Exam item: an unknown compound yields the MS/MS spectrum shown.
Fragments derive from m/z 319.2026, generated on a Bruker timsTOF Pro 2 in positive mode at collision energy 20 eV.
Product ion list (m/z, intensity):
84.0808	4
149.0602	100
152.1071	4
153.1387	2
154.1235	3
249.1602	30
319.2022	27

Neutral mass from [M+H]+: 319.2026 - 1.0073 = 318.1953 Da.
Mass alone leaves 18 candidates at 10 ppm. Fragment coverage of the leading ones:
C11H26N8OS +0.9 ppm, 100%
C18H26N2O3 +3.1 ppm, 100%
C13H27ClN6O +5.8 ppm, 100%
C12H27N6O2P +6.3 ppm, 30%
Equal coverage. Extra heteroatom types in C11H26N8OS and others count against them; C18H26N2O3 stands (+3.1 ppm, RDBE 7).
Main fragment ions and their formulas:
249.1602 C14H21N2O2+, loss of C4H6O
152.1071 C9H14NO+, loss of C9H13NO2
149.0602 C9H9O2+, loss of C9H18N2O
84.0808 C5H10N+, loss of C13H17NO3; tetrahydropyridinium (piperidine type)
Q: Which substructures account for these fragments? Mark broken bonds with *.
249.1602 *N1CCC(NC(=O)c2ccc(COC)cc2)CC1
152.1071 *C1CCN(C(=O)C(C)C)CC1
149.0602 *C(=O)c1ccc(COC)cc1
84.0808 *C1CCN(*)CC1
Solution: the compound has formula C18H26N2O3 and SMILES COCc1ccc(C(=O)NC2CCN(C(=O)C(C)C)CC2)cc1.
